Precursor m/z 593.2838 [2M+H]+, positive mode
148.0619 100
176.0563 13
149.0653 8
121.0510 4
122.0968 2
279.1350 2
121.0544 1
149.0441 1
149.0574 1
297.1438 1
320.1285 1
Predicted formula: C15H16N6O. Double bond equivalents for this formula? 11. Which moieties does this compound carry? amide, benzene ring. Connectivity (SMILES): CCc1ccccc1NC(=O)CNc1nccn2cnnc12. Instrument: Bruker timsTOF Pro 2. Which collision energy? 60 eV. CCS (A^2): 234.4.
